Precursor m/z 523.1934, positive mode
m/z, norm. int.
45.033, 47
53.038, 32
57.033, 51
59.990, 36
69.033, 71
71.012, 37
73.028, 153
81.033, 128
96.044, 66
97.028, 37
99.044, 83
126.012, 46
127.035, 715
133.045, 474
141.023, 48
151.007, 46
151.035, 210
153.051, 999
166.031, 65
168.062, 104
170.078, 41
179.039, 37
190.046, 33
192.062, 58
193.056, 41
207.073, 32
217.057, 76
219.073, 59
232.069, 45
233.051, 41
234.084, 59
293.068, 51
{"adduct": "[M+H]+", "candidate_formulas": "C23H28F2N6O4S (+0.1 ppm), C23H34ClF2N2O5P (-0.1 ppm), C20H29F3N6O5S (-2.1 ppm), C25H34F4O3S2 (-4.6 ppm); 219 CHNOPSFCl formulas within 5 ppm", "formula": "C23H28F2N6O4S", "class": "Organoheterocyclic compounds / Triazolopyrimidines", "smiles": "CCCSc1nc(NC2CC2c2ccc(F)c(F)c2)c2nnn(C3CC(OCCO)C(O)C3O)c2n1", "name": "Ticagrelor", "instrument": "Orbitrap ID-X", "collision_energy": "NCE 60%"}
